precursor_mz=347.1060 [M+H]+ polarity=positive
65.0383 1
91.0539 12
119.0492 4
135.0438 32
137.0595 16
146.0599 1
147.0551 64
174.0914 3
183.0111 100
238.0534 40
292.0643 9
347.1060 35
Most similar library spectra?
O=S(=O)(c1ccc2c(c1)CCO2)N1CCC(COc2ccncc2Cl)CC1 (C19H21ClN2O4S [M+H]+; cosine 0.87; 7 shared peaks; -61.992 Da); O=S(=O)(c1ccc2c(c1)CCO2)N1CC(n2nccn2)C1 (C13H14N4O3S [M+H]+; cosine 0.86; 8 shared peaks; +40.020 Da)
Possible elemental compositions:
C17H18N2O4S (0.0 ppm), C11H19N6O3PS (+3.0 ppm), C15H23O5PS (-4.8 ppm); 49 CHNOPSFCl formulas within 5 ppm
Molecular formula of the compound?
C17H18N2O4S
Fingerprint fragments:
91.0539 = benzyl/tropylium
Rings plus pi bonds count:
10
Top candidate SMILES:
Cc1cc(OC2CN(S(=O)(=O)c3ccc4c(c3)CCO4)C2)ccn1
Compound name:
4-{[1-(2,3-dihydro-1-benzofuran-5-sulfonyl)azetidin-3-yl]oxy}-2-methylpyridine
Instrument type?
Orbitrap ID-X
Which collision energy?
merged NCE 20/30/60
